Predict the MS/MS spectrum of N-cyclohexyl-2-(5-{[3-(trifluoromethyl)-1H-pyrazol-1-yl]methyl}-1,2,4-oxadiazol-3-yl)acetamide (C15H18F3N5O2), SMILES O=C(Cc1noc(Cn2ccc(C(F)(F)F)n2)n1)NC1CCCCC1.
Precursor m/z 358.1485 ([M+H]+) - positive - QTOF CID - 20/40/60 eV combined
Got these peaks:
mass/charge	norm. int. [%]
83.086	8
126.047	10
149.033	78
183.048	9
188.057	8
231.049	9
236.058	7
256.065	46
259.044	16
276.071	100
358.149	23
Collision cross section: 182.5
